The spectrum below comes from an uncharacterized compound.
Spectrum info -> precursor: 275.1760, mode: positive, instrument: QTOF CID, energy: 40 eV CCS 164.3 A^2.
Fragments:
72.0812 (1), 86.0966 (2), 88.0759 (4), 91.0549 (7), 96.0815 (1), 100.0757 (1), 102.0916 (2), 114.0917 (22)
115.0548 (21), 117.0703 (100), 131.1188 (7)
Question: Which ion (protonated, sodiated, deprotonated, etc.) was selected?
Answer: [M+H]+
Question: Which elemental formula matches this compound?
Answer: C16H22N2O2
Question: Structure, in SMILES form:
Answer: CN1CCOC(CNC(=O)C2Cc3ccccc3C2)C1
